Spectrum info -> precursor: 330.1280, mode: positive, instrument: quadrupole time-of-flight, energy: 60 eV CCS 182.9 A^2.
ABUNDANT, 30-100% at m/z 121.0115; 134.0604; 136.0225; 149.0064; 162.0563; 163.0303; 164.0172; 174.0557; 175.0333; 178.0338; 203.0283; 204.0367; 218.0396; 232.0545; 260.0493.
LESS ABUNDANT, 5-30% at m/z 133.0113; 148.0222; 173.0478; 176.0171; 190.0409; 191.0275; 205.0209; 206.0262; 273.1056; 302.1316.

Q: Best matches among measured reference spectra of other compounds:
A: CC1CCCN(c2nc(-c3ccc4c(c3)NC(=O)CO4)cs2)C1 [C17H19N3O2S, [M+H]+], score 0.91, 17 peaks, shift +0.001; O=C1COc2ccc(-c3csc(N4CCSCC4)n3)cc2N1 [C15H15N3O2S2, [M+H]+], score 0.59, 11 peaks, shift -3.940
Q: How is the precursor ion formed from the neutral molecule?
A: [M+H]+
Q: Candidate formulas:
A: C17H19N3O2S (+2.8 ppm), C16H21ClFNO3 (+4.0 ppm), C10H20FN3O8 (-8.3 ppm), C8H18F2N7O3P (+9.2 ppm); 53 CHNOPSFCl formulas within 10 ppm
Q: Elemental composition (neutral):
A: C17H19N3O2S
Q: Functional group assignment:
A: lactam, benzene ring, piperidine, thiazole
Q: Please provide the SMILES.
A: CC1CCN(c2nc(-c3ccc4c(c3)NC(=O)CO4)cs2)CC1
